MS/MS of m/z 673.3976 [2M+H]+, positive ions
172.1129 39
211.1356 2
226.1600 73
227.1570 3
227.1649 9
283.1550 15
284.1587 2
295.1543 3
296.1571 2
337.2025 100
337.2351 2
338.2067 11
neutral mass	336.1950
formula	C20H24N4O
fragments	337.2025 C20H25N4O+, 283.1550 C16H19N4O+, 172.1129 C12H14N+
smiles	Cc1ccc2c(CCNC(=O)c3ccnn3C3CCC3)cn(C)c2c1
instrument	Bruker timsTOF Pro 2
collision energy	40 eV
ccs	257.4
